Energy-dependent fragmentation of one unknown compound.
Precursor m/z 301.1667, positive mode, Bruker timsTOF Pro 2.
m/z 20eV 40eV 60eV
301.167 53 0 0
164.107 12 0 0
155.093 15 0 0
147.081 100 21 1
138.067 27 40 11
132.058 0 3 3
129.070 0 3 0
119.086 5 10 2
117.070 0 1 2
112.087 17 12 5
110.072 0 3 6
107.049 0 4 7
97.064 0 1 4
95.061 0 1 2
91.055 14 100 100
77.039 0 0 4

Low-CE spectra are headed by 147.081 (C10H11O+); high-CE spectra are headed by 91.055 (C7H7+).
{"adduct": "[M+H]+", "fragments": "164.107 C10H14NO+; 155.093 C6H11N4O+; 147.081 C10H11O+; 138.067 C6H8N3O+; 112.087 C5H10N3+; 91.055 C7H7+", "formula": "C16H20N4O2", "smiles": "C(=O)(Nc1cc(C)n(C)n1)NC(C)C1COc2ccccc21"}
